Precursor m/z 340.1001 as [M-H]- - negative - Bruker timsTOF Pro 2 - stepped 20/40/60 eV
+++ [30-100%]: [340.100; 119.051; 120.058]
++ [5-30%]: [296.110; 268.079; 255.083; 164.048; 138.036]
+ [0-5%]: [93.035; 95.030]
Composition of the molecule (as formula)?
C19H16FNO4
Putative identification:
3-(4-{[2-(3-fluorophenyl)-1,3-oxazol-4-yl]methoxy}phenyl)propanoic acid
Suggested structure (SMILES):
O=C(O)CCc1ccc(OCc2coc(-c3cccc(F)c3)n2)cc1
